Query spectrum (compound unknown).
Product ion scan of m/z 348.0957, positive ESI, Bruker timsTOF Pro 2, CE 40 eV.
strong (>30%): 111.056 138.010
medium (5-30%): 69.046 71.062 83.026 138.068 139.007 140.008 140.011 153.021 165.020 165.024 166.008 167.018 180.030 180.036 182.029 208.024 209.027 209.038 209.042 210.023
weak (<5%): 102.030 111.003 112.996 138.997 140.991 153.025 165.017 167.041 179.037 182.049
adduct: [M+H]+
neutral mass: 347.0898
precursor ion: C14H15ClN7O2+
fragments: 180.030 C9H2N5+; 165.020 C9HN4+; 111.056 C5H7N2O+
formula: C14H14ClN7O2
rdbe: 11
groups: amide, benzene ring, aryl chloride
smiles: Cc1noc(C(C)NC(=O)Cn2nnc(-c3ccc(Cl)cc3)n2)n1
